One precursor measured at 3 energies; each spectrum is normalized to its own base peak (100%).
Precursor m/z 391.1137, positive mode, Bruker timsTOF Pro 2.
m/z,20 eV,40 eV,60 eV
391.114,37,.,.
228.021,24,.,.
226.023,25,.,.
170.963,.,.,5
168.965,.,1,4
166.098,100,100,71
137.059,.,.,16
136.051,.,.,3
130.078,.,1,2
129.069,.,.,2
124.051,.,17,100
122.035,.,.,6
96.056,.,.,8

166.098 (C8H12N3O+) is most intense at low collision energy but is overtaken by 124.051 (C5H6N3O+) at high collision energy.
What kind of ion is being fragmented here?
[M+H]+
Molecular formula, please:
C18H23BrN4O
Any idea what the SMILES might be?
CCCc1cc(NC(=O)N2CC(Cc3ccccc3Br)C2)n(C)n1
